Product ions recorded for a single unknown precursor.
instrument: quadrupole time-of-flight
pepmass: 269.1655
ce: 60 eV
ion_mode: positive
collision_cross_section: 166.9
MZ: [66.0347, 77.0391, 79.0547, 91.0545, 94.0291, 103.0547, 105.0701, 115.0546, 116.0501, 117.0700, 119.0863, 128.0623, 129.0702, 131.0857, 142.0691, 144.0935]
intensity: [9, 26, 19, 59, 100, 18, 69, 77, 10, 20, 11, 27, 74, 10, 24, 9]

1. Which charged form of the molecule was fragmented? [M+H]+
2. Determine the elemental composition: C17H20N2O
3. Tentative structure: Cc1ccccc1C1CC(C)N(C(=O)c2ccc[nH]2)C1
